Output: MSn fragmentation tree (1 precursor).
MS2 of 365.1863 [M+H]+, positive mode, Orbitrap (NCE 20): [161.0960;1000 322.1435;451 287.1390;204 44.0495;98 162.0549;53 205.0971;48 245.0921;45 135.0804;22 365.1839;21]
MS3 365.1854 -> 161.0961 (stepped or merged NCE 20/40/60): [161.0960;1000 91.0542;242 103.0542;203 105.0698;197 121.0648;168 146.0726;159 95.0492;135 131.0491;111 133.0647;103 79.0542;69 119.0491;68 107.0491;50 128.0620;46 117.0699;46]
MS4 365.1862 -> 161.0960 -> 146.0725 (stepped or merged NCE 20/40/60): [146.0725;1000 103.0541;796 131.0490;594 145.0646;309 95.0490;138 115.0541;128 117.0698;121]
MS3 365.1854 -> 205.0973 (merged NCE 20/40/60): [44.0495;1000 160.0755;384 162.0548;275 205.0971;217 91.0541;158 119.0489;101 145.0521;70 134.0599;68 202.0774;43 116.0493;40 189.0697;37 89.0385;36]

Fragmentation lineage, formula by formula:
C22H25N2O3+ -(C11H12N2O2)-> C11H13O+ -(CH3)-> C10H10O+
C22H25N2O3+ -(C11H12O)-> C11H13N2O2+
- From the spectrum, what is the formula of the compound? C22H24N2O3
- Structure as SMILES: COc1ccccc1C1(CNC(=O)C2CN(C)C(=O)c3ccccc32)CC1
